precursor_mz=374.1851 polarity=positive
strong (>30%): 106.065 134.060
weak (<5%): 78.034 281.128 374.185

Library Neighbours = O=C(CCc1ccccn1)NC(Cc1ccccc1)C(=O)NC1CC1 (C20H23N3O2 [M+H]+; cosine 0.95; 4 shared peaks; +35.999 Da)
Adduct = [M+H]+
Neutral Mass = 373.1790
Candidate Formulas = C16H20FN9O (+0.9 ppm), C14H31NO8S (+2.1 ppm), C23H23N3O2 (-3.2 ppm), C14H28FNO9 (+8.1 ppm); 66 CHNOPSFCl formulas within 10 ppm
Formula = C23H23N3O2
Fragments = 281.128 C17H17N2O2+, 134.060 C8H8NO+, 106.065 C7H8N+, 78.034 C5H4N+
Smiles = O=C(CCc1ccccn1)NC(Cc1ccccc1)C(=O)Nc1ccccc1
Instrument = Bruker timsTOF Pro 2
Collision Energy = stepped 20/40/60 eV
Ccs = 190.7
